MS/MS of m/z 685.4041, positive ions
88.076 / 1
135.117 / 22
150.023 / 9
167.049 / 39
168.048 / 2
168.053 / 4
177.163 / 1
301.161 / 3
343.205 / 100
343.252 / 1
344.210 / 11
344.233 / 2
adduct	[2M+H]+
formula	C17H30N2O3S
smiles	CCC(NS(=O)(=O)N1CCOCC1)C12CC3CC(CC(C3)C1)C2
instrument	Bruker timsTOF Pro 2
collision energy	40 eV
ccs	253.7
